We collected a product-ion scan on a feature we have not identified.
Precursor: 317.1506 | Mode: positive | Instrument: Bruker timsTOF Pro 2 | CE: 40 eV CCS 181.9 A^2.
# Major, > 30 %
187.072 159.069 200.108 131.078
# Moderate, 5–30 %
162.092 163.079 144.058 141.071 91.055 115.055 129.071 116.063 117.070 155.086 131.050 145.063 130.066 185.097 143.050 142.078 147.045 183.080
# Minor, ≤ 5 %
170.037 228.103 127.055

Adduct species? [M+H]+. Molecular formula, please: C17H20N2O4. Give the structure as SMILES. C=CCOc1ccc(C2NC(=O)NC(C)=C2C(=O)OCC)cc1.
